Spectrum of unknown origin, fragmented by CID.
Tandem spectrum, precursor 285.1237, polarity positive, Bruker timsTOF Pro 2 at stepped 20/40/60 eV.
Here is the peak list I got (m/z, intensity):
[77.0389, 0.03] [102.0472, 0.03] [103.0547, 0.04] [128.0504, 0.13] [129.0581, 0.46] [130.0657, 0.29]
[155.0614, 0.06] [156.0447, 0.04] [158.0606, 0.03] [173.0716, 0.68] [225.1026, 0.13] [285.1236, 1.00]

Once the [M+H]+ adduct is accounted for, M = 285.1237 - 1.0073 = 284.1164 Da.
Mass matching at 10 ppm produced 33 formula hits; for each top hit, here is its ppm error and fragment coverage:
C16H16N2O3 +1.2 ppm, 100%
C9H13FN8O2 +6.6 ppm, 100%
C14H13FN6 -7.6 ppm, 100%
Tied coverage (C16H16N2O3 / C14H13FN6). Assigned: C16H16N2O3 | +1.2 ppm | RDBE 10
Assigned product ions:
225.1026 C14H13N2O+, loss of acetic acid (C2H4O2)
173.0716 C10H9N2O+, loss of C6H8O2
158.0606 C10H8NO+, loss of C6H9NO2
156.0447 C10H6NO+, loss of C6H11NO2
155.0614 C10H7N2+, loss of C6H10O3
130.0657 C9H8N+, loss of C7H9NO3
129.0581 C9H7N+, loss of C7H10NO3
128.0504 C9H6N+, loss of C7H11NO3
Substructures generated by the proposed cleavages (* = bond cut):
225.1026 *C(NC(=O)c1ccc2ncccc2c1)C1CC1
173.0716 *NC(=O)c1ccc2ncccc2c1
158.0606 *C(=O)c1ccc2ncccc2c1
156.0447 *C(=O)c1ccc2ncccc2c1
Structure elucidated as O=C(O)CC(NC(=O)c1ccc2ncccc2c1)C1CC1; its formula is C16H16N2O3.
